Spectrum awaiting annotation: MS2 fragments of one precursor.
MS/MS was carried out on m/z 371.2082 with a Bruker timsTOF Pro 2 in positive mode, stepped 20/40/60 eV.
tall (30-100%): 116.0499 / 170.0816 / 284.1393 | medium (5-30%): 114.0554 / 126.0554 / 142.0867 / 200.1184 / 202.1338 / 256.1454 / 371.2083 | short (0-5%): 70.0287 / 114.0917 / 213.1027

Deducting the [M+H]+ adduct from the precursor gives 371.2082 - 1.0073 = 370.2009 Da.
Accurate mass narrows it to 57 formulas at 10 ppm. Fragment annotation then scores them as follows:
C13H26N10OS -0.7 ppm, 99%
C20H26N4O3 +1.2 ppm, 100%
C18H31N2O4P -3.3 ppm, 99%
In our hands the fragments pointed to C20H26N4O3: +1.2 ppm, RDBE 10.
So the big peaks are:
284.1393 C16H18N3O2+, loss of morpholine (C4H9NO)
256.1454 C15H18N3O+, loss of C5H9NO2
200.1184 C12H14N3+, loss of C8H13NO3
170.0816 C8H12NO3+, loss of C12H15N3
142.0867 C7H12NO2+, loss of C13H15N3O
116.0499 C8H6N+, loss of C12H21N3O3
114.0554 C5H8NO2+, loss of C15H19N3O
Likely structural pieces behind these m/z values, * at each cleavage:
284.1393 *C(=O)CCC(=O)N1CCN(Cc2ccc(C#N)cc2)CC1
256.1454 *CCC(=O)N1CCN(Cc2ccc(C#N)cc2)CC1
200.1184 *N1CCN(Cc2ccc(C#N)cc2)CC1
170.0816 *C(=O)CCC(=O)N1CCOCC1
Solution: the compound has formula C20H26N4O3 and SMILES N#Cc1ccc(CN2CCN(C(=O)CCC(=O)N3CCOCC3)CC2)cc1.
